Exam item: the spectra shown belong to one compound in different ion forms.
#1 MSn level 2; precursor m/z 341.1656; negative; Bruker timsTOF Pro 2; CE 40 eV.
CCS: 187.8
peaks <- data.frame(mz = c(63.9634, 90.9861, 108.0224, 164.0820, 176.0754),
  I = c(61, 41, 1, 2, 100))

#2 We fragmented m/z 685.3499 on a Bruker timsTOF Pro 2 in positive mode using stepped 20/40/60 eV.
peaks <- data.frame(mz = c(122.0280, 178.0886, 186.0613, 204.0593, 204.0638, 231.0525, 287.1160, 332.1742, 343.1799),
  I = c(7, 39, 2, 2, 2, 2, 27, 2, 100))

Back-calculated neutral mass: 342.1729 from 341.1656 as [M-H]-, 342.1713 from 685.3499 as [2M+H]+.
1. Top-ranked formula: C15H26N4O3S
2. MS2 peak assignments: from the [M-H]- precursor, 176.0754 C7H14NO2S-, 90.9861 C2H3O2S-, 63.9634 O2S-
3. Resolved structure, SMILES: CC(C)(C)n1cc(NC(=O)N2CCC(C)(C)S(=O)(=O)CC2)cn1
